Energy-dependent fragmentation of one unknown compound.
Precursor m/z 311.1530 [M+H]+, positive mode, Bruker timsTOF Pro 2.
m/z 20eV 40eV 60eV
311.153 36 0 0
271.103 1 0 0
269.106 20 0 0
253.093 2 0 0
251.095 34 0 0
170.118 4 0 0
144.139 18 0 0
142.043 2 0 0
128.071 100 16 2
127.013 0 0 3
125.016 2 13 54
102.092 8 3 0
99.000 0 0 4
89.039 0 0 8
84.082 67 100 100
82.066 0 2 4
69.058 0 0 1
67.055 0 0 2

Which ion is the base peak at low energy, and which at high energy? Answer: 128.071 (C6H10NO2+) and 84.082 (C5H10N+), respectively.
{"formula": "C16H23ClN2O2", "smiles": "CC(C)OC1CCCN(C(=O)NCc2ccccc2Cl)C1"}
